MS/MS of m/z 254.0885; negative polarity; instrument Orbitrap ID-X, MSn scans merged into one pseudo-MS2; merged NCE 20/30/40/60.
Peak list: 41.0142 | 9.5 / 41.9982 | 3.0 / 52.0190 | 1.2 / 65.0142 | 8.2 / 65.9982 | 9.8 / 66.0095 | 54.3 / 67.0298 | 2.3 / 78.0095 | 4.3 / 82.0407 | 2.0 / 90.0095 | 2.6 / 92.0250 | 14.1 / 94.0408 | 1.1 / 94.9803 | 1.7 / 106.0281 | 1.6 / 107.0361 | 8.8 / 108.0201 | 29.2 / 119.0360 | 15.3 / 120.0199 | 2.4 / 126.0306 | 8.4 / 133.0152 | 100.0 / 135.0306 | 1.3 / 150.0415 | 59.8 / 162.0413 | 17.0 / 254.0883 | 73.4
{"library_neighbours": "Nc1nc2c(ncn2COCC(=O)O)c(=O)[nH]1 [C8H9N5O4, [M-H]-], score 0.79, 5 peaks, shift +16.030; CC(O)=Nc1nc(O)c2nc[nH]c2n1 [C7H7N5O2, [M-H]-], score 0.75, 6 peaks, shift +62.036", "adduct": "[M-H]-", "neutral_mass": "255.0968", "formula": "C9H13N5O4", "fragments": "162.0413 C6H4N5O-; 150.0415 C5H4N5O-; 133.0152 C5HN4O-", "smiles": "Nc1nc(=O)c2ncn(COC(CO)CO)c2[nH]1", "name": "Ganciclovir", "reported_from": "Homo sapiens, Acremonium persicinum"}
